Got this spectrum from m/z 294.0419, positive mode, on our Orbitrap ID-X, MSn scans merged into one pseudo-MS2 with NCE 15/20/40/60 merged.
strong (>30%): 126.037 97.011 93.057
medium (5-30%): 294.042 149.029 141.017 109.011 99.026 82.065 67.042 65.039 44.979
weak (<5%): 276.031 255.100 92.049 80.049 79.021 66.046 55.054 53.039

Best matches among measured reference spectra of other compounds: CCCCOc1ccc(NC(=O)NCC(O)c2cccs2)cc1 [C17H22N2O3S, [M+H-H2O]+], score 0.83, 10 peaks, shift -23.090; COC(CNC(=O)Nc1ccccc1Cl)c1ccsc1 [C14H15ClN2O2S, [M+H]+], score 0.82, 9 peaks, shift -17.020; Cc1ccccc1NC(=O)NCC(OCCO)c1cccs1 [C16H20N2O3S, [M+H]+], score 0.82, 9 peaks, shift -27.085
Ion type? [M+H-H2O]+
So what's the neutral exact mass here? 311.0450
Formula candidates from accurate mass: C14H14FNO2S2 (+0.6 ppm), C8H14ClN5O4S (-1.0 ppm), C9H15ClFN5S2 (+3.4 ppm), C11H12F3NO4S (+4.1 ppm), C9H15ClF4NO2P (-4.2 ppm); 36 CHNOPSFCl formulas within 5 ppm
Deduce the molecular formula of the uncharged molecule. C14H14FNO2S2
Precursor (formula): C14H13FNOS2+
Key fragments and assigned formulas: 126.037 C6H8NS+; 99.026 C5H7S+; 97.011 C5H5S+
Moieties: amide; alcohol; thioether; benzene ring; thiophene; aryl fluoride
SMILES: O=C(CSc1ccc(F)cc1)NCC(O)c1ccsc1
